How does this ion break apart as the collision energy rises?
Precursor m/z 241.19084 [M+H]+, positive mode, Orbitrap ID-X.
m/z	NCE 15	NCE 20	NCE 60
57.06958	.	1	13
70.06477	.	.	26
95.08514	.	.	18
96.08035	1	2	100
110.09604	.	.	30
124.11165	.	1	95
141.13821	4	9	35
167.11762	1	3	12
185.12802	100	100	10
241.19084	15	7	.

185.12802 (C9H17N2O2+) dominates at low energy and 96.08035 (C6H10N+) at high energy.
{"fragments": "185.12802 C9H17N2O2+, 167.11762 C9H15N2O+, 141.13821 C8H17N2+, 124.11165 C8H14N+, 110.09604 C7H12N+, 96.08035 C6H10N+, 95.08514 C7H11+, 70.06477 C4H8N+", "formula": "C13H24N2O2", "smiles": "CC(C)(C)OC(=O)N1CCC2NCCCC2C1"}
